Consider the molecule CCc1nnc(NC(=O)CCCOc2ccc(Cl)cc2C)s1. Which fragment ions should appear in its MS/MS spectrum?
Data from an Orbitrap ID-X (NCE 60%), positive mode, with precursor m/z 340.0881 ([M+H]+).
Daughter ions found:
43.0289 3
69.0331 17
75.0007 34
88.0211 6
113.0164 9
130.0430 100
155.0256 11
156.0224 6
